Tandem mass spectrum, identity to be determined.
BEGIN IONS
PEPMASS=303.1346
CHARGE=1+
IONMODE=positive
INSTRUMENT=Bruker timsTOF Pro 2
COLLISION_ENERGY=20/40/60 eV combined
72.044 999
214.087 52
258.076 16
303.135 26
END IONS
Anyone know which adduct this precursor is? [M+H]+
Identify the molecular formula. C16H18N2O4
Which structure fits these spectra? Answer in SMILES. CN(C)C(=O)Oc1cc2ccccc2cc1OC(=O)N(C)C
Compound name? 3-[(dimethylcarbamoyl)oxy]naphthalen-2-yl N,N-dimethylcarbamate
